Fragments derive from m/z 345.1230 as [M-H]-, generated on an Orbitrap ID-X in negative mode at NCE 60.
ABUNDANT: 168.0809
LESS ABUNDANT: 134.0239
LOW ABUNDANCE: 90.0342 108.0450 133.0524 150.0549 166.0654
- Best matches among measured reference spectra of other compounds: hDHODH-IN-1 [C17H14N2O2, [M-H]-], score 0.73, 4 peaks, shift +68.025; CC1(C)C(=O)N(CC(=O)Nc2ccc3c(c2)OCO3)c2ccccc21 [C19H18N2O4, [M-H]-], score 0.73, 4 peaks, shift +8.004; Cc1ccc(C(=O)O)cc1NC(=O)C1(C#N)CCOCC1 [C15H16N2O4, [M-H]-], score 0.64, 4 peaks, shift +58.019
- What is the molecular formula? C21H18N2O3
- For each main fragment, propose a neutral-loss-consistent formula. 168.0809 C12H10N-, 134.0239 C7H4NO2-, 133.0524 C8H7NO-
- What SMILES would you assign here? CC(=O)Nc1cccc(OC(=O)N(c2ccccc2)c2ccccc2)c1
